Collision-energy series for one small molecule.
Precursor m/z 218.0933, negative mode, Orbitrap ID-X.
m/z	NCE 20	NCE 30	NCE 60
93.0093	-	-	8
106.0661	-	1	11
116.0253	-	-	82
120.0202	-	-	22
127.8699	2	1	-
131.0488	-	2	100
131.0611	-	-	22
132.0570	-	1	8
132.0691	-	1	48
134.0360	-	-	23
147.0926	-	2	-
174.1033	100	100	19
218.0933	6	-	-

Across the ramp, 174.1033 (C10H12N3-) is the base peak at the low end and 131.0488 (C7H5N3-) at the high end.
Q: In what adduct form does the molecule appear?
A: [M-H]-
Q: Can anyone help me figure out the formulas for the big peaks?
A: 174.1033 C10H12N3-; 134.0360 C6H4N3O-; 131.0488 C7H5N3-; 116.0253 C6H2N3-
Q: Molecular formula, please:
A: C11H13N3O2
Q: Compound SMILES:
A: Cc1cc(C(=O)O)c2cnn(C(C)C)c2n1
